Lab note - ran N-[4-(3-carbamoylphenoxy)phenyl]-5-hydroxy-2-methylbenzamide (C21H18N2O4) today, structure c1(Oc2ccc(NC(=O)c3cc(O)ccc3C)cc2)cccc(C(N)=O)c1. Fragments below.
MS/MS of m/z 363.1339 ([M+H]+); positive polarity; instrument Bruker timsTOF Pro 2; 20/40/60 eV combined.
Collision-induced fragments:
77.0388	11
79.0544	5
107.0495	33
135.0447	60
166.0762	3
183.0780	5
184.0858	3
197.0671	3
211.0753	4
225.0729	4
290.1178	3
292.0969	7
346.1079	100
363.1345	3
Collision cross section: 194.2
